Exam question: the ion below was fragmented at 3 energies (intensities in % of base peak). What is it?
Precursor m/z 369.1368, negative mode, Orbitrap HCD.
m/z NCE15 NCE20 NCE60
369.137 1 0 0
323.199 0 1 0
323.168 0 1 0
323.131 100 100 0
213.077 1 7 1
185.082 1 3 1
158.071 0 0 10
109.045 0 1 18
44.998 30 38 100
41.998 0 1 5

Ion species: [M+HCOO]-. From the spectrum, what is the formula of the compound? C18H17FN4O. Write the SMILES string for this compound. Cn1nccc1-c1cncc(CNC(=O)Cc2ccc(F)cc2)c1.
